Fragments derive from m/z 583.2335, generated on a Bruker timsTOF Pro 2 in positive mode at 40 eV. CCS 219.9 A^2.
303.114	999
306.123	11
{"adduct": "[2M+Na]+", "formula": "C14H17FN2O3"}
